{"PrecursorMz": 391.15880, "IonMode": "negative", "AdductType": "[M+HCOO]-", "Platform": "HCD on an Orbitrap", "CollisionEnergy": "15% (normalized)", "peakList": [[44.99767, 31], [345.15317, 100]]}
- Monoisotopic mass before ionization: 346.1605
- Best-matching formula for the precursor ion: C19H21F2N4O3-
- Write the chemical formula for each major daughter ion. 345.15317 C18H19F2N4O-
- Give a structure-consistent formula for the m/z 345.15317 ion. C18H19F2N4O-
- Neutral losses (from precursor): CH2O2 (formic acid from the adduct) to 345.15317
- Give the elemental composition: C18H20F2N4O
- Degrees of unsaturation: 10
- What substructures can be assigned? amide; tertiary amine; benzene ring; pyrazole; aryl fluoride
- SMILES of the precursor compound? O=C(CN1CCn2nc(C3CC3)cc2C1)NCc1cc(F)cc(F)c1
